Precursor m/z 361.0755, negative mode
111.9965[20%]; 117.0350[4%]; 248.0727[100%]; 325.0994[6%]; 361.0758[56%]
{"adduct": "[M-H]-", "candidate_formulas": "C21H15ClN2O2 (+1.6 ppm), C14H17F3N4S2 (-5.2 ppm), C14H9F3N8O (-6.5 ppm); 132 CHNOPSFCl formulas within 10 ppm", "formula": "C21H15ClN2O2", "precursor_ion": "C21H14ClN2O2-", "groups": "amide, benzene ring, pyridine, furan, aryl chloride", "smiles": "c1ccc(C(NC(=O)c2ccncc2Cl)c2cc3ccccc3o2)cc1", "instrument": "Bruker timsTOF Pro 2", "collision_energy": "20 eV", "ccs": "190.0"}
